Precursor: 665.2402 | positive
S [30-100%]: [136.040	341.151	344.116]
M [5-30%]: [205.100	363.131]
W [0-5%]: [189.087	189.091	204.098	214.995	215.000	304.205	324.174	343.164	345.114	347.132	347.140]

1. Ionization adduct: [2M+Na]+
2. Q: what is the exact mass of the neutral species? 321.1259
3. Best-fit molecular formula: C14H19N5O2S
4. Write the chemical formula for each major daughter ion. 215.000 C7H4N4NaOS+
5. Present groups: alcohol; urea; piperidine; pyrazole; thiazole
6. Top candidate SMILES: CCC1(O)CCN(C(=O)Nc2c[nH]nc2-c2nccs2)CC1
7. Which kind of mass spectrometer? Bruker timsTOF Pro 2
8. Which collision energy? 20/40/60 eV combined
9. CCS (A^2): 255.7
